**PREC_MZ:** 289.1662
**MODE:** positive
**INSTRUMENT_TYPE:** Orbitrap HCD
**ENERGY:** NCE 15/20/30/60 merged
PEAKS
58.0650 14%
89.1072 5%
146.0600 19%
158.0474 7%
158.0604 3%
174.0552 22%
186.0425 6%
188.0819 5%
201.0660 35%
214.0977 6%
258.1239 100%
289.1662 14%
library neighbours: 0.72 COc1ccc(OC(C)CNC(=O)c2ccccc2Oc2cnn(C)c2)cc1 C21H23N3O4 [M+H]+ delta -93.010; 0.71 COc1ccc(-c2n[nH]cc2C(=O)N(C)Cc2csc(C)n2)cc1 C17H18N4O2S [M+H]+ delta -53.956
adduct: [M+H]+
neutral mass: 288.1586
candidate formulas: C7H22ClFN8O (0.0 ppm), C15H20N4O2 (+1.0 ppm), C10H23F3N4S (-2.2 ppm); 9 CHNOPSFCl formulas within 5 ppm
formula: C15H20N4O2
fragments: 258.1239 C14H16N3O2+; 214.0977 C12H12N3O+; 201.0660 C11H9N2O2+; 188.0819 C10H10N3O+; 186.0425 C10H6N2O2+; 158.0474 C9H6N2O+; 89.1072 C4H13N2+; 58.0650 C3H8N+
groups: amide; methoxy; secondary amine; benzene ring; pyrazole
smiles: CN(CCNC)C(=O)c1cn[nH]c1-c1ccc(OC)cc1
